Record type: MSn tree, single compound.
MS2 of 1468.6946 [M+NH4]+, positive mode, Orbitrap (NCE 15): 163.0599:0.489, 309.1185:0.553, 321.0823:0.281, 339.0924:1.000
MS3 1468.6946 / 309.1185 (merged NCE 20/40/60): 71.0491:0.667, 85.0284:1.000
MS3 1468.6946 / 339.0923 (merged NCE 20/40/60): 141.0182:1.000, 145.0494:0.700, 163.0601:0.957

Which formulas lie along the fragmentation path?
C68H110NO33+, minus C56H89NO24 gives C12H21O9+
Which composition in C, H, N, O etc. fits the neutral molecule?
C68H106O33
Name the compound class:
Prenol lipids / Terpene glycosides
Best-matching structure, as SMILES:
CC=C(C)C(=O)OC1C(OC(C)=O)C23C(O)OC4(CCC5C6(C)CCC(OC7OC(C(=O)O)C(O)C(OC8OC(CO)C(O)C(O)C8OC8OC(C)C(O)C(O)C8OC8OCC(O)C(O)C8O)C7OC7OC(CO)C(O)C(O)C7O)C(C)(C)C6CCC5(C)C4(C)CC2OC(C)=O)C3CC1(C)C
